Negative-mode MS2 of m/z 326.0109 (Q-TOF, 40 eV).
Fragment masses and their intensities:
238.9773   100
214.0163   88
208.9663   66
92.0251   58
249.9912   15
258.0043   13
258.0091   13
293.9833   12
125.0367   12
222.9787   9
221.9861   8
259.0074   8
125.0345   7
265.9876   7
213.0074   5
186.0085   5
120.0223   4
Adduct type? [M-H]-. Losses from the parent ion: CH4O (methanol) to 293.9833. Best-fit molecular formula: C13H11Cl2N3O3. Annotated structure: COC(=O)C(NC(=O)c1cc[nH]n1)c1ccc(Cl)cc1Cl. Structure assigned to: methyl 2-(2,4-dichlorophenyl)-2-[(1H-pyrazol-3-yl)formamido]acetate.
